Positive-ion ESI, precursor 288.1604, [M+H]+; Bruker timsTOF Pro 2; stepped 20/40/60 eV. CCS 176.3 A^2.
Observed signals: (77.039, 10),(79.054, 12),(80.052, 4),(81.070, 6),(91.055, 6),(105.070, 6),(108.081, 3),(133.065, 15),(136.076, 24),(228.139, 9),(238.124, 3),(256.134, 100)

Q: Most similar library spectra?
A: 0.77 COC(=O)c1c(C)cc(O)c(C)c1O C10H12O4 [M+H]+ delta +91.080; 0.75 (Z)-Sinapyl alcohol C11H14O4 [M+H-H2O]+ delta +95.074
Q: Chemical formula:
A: C17H21NO3
Q: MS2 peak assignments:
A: 256.134 C16H18NO2+, 136.076 C8H10NO+, 133.065 C9H9O+
Q: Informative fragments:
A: 91.055 = benzyl/tropylium; 77.039 = phenyl
Q: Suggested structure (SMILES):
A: COCCc1ccc(OCc2noc3c2CCCC3)cc1
